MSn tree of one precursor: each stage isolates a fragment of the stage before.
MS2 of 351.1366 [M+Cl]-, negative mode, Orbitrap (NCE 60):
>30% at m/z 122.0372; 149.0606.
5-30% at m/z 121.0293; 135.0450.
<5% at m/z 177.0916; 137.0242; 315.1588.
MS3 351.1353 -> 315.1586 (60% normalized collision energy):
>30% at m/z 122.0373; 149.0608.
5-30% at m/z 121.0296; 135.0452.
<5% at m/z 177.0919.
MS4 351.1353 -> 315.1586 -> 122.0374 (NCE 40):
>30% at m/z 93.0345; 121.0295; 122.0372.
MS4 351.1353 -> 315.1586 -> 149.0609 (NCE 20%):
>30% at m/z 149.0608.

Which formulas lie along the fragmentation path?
C19H24ClO4- -(ClH)-> C19H23O4- -(C12H17O2)-> C7H6O2-
C19H24ClO4- -(ClH)-> C19H23O4- -(C10H14O2)-> C9H9O2-
Question: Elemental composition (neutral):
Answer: C19H24O4
Question: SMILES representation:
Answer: c1cc(O)c(O)cc1CC(C)C(C)Cc1ccc(O)c(OC)c1
